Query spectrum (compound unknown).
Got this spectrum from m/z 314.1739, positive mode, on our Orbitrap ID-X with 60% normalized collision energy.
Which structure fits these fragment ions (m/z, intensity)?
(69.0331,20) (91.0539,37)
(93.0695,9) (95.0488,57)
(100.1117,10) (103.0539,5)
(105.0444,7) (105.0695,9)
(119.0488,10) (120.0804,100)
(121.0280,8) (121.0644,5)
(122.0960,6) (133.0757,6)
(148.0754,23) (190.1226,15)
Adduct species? [M+H]+. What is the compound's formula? C19H23NO3. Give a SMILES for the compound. COc1ccccc1OCCCC(=O)Nc1ccc(C)c(C)c1. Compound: N-(3,4-dimethylphenyl)-4-(2-methoxyphenoxy)butanamide.
